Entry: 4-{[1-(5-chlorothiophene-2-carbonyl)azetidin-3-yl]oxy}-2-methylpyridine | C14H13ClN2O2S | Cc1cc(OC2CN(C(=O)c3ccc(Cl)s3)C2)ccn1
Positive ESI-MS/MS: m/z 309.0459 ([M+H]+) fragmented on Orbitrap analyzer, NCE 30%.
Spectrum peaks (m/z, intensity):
Tall (>30%) at m/z 144.951 [C5H2ClOS+], 199.993 [C8H7ClNOS+].
Medium (5-30%) at m/z 157.983 [C6H5ClNS+], 169.983 [C7H5ClNS+].
Short (<5%) at m/z 57.034 [C3H5O+], 110.060 [C6H8NO+], 143.967 [C5H3ClNS+], 254.004.
